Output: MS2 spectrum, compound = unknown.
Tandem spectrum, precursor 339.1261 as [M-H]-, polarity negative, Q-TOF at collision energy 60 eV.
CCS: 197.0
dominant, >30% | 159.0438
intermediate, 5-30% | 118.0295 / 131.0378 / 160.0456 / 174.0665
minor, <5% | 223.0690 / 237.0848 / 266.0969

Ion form [M-H]-; neutral M computed as 339.1261 + 1.0073 = 340.1334.
formula_candidates=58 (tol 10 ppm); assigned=C18H17FN4O2; error=-0.5 ppm; rdbe=12
Peak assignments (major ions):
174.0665 C9H8N3O-, loss of C9H8FNO
118.0295 C7H4NO-, loss of C11H12FN3O
Conclusion: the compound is Cc1ccc(NC(=O)COc2ccc(-c3ncnn3C)cc2)cc1F, formula C18H17FN4O2.
